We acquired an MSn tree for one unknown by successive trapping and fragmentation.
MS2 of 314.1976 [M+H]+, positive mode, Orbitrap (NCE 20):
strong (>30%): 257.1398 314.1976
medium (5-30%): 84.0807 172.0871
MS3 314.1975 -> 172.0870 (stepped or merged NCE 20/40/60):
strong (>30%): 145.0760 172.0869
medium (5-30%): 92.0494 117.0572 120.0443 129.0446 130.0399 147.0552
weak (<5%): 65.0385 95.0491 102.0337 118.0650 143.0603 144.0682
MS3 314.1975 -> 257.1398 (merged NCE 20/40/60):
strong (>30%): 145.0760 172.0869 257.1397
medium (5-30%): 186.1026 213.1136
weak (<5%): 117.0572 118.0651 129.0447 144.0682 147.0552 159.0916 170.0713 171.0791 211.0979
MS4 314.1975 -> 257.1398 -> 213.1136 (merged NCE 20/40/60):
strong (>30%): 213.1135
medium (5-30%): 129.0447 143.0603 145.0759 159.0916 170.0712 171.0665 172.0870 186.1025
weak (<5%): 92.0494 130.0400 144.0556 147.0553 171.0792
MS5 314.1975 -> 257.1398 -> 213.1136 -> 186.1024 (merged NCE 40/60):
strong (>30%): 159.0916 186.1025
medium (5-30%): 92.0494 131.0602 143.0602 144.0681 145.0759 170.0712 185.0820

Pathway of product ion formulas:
C17H24N5O+ -(C7H14N2O)-> C10H10N3+
C17H24N5O+ -(C3H7N)-> C14H17N4O+ -(C2H4O)-> C12H13N4+ -(CHN)-> C11H12N3+
Molecular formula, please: C17H23N5O. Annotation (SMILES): c1cccc2nc(N3CCOCC3)c(N3CCN(C)CC3)nc12.
